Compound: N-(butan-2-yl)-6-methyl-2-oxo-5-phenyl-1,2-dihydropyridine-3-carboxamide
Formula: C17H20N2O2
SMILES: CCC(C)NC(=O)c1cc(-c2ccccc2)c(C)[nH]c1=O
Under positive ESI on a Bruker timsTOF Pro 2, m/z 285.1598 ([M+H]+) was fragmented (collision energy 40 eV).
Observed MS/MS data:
M/Z | 115.055 | 129.071 | 156.082 | 166.066 | 184.077 | 211.087 | 212.071
Rel. Int. | 54 | 417 | 118 | 51 | 92 | 211 | 999
assignment | - | - | C11H10N+ | C12H8N+ | C12H10NO+ | C13H11N2O+ | C13H10NO2+
Collision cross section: 172.1
